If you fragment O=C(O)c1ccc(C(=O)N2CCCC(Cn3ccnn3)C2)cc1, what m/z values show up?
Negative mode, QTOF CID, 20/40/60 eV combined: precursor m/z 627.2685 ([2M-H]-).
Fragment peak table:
DOMINANT (above 30% of base peak): 313.1315 [C16H17N4O3-] | INTERMEDIATE (5-30%): 241.1352 | MINOR (below 5%): 108.0825 [C7H10N-]
Collision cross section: 246.8
